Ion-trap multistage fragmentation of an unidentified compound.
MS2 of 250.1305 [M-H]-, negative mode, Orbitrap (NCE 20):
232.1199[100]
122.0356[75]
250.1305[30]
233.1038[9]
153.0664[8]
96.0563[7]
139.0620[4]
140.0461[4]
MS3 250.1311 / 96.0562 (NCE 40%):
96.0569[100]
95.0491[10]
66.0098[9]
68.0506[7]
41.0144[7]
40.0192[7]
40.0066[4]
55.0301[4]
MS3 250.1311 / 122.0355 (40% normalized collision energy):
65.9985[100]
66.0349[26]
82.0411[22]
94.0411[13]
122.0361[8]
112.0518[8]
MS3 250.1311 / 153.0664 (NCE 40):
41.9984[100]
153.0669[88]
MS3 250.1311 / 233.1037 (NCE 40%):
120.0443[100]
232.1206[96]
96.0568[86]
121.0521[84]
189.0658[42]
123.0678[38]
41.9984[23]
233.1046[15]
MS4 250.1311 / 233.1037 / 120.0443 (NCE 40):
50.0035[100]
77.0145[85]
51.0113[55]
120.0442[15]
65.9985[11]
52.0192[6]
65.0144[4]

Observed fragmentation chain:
C11H16N5O2-, minus C7H10N2O2 gives C4H6N3-
C11H16N5O2-, minus C6H12N2O gives C5H4N3O-
C11H16N5O2-, minus C4H7N3 gives C7H9N2O2-
C11H16N5O2-, minus H3N gives C11H13N4O2-, minus C6H9O2 gives C5H4N4-
Chemical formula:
C11H17N5O2
Any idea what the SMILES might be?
Cc1nc(CC(=O)N2CCCCC2C(N)=O)n[nH]1
